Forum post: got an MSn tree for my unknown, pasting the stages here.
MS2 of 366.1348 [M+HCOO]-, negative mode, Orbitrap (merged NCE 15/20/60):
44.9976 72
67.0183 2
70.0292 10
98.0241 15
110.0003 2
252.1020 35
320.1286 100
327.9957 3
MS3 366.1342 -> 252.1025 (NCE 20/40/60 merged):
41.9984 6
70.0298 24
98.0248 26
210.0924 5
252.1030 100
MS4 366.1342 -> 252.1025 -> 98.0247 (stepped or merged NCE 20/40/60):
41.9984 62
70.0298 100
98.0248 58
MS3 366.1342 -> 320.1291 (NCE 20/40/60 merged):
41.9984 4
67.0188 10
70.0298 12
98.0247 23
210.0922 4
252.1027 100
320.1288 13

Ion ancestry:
C21H20NO5- -(C5H6O3)-> C16H14NO2- -(C12H10)-> C4H4NO2-
C21H20NO5- -(CH2O2)-> C20H18NO3-
Formula: C20H19NO3
Smiles: CC(O)(CNC(=O)c1ccc(-c2ccccc2)cc1)c1ccco1
